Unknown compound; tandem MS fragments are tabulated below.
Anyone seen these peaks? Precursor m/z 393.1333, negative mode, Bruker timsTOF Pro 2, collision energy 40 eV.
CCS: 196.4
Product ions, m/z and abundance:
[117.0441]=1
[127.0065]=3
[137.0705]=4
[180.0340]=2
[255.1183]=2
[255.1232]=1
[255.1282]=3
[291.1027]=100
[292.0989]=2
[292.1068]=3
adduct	[M+HCOO]-
formula	C17H21ClN4O2
smiles	CCC(=O)N1CCCCC1C(=O)NCc1cn2cc(Cl)ccc2n1
